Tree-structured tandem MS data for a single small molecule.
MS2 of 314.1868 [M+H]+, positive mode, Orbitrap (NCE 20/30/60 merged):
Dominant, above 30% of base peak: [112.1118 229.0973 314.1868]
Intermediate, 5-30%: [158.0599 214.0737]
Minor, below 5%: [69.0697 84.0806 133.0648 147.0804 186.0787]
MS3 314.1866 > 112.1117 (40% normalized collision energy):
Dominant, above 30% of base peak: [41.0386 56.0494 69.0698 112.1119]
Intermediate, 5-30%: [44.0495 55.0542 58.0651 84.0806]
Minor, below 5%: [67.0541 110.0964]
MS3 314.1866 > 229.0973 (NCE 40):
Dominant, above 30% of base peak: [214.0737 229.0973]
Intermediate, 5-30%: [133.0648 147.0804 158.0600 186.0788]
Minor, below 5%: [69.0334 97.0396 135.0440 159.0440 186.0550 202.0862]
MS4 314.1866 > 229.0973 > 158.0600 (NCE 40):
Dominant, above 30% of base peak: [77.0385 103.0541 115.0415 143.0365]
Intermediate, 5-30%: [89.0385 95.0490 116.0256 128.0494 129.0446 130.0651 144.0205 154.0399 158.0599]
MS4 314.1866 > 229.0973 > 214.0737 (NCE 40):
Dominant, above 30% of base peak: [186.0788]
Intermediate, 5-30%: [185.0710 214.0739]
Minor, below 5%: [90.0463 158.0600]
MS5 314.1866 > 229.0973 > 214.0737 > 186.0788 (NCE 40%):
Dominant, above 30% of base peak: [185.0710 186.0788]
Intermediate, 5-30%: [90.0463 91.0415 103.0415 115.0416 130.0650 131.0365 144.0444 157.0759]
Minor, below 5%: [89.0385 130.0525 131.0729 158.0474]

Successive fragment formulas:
C18H24N3O2+ -(C11H10N2O2)-> C7H14N+
C18H24N3O2+ -(C5H11N)-> C13H13N2O2+ -(CH3)-> C12H10N2O2+ -(CO)-> C11H10N2O+
FORMULA: C18H23N3O2
SMILES: C1CCCN(CCn2cnc(-c3ccc(OC)cc3)cc2=O)C1
